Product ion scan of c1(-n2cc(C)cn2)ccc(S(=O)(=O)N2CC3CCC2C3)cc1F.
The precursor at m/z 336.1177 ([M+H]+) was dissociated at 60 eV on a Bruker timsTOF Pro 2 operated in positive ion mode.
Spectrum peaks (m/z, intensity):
102.0472 = 2 | 108.0377 = 3 | 121.0331 = 5 | 122.0422 = 4 | 128.0514 = 7 | 129.0575 = 6 | 130.0657 = 2 | 135.0472 = 4 | 136.0500 = 2 | 148.0566 = 27 | 155.0617 = 18 | 157.0762 = 3 | 161.0535 = 4 | 175.0676 = 28 | 176.0752 = 100
